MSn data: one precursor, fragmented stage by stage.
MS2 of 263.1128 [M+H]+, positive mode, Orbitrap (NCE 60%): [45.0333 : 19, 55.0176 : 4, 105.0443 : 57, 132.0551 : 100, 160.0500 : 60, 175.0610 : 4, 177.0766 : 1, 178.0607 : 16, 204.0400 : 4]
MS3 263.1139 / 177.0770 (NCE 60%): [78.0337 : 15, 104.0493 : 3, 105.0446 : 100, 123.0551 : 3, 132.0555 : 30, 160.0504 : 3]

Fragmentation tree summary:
C12H15N4O3+, minus C4H6O2 gives C8H9N4O+
Formula: C12H14N4O3
Smiles: O=C(CCOC)Nc1ccc2[nH]nc(C(N)=O)c2c1
